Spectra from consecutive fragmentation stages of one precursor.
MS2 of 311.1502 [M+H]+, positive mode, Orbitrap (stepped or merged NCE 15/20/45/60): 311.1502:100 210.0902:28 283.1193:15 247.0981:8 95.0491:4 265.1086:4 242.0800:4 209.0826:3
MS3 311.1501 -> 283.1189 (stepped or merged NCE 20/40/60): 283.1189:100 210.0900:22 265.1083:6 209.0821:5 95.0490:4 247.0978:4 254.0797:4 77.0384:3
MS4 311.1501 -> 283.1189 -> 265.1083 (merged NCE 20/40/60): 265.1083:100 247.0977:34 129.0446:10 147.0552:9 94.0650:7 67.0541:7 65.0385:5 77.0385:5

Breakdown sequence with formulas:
C17H19N4O2+ -(C2H4)-> C15H15N4O2+ -(H2O)-> C15H13N4O+
FORMULA	C17H18N4O2
CLASS	Azoles / Triazoles
SMILES	CCCc1c(C(=O)OCC)cnc2nc(-c3ccccc3)nn12
